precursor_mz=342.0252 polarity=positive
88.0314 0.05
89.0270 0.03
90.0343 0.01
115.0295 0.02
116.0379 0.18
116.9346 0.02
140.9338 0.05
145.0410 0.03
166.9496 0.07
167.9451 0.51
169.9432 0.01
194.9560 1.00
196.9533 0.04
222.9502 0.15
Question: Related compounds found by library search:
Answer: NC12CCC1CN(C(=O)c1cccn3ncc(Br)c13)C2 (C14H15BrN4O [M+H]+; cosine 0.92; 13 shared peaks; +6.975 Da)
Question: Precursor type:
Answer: [M+H]+
Question: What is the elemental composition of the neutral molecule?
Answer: C13H13BrFN3O2
Question: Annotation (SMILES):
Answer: O=C(c1ccc2c(Br)cnn2c1)N1CCC(F)(CO)C1
Question: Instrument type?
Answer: Bruker timsTOF Pro 2
Question: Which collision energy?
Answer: 60 eV
Question: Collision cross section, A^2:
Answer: 171.1
